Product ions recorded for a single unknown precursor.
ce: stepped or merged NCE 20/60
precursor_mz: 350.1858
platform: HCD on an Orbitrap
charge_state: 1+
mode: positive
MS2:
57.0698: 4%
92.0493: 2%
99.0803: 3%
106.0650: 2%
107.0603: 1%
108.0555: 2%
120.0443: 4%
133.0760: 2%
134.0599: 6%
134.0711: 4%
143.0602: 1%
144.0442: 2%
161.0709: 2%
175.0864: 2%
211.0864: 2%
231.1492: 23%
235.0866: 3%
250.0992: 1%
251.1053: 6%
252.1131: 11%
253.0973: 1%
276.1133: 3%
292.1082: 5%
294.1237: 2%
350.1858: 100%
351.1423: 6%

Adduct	[M+H]+
Formula	C21H23N3O2
Smiles	Cc1nc2ccccc2c(=O)n1-c1cccc(NC(=O)CC(C)(C)C)c1
